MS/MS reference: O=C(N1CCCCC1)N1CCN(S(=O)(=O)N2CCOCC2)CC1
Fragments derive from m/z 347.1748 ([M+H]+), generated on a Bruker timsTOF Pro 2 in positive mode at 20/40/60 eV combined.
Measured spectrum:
69.0702 13 C5H9+
84.0813 4 C5H10N+
112.0762 100 C6H10NO+
114.0548 3
123.0604 7 C3H11N2OS+
179.0847 2 C6H15N2O2S+
260.1063 15 C10H18N3O3S+
347.1751 25 C14H27N4O4S+
Collision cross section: 176.1
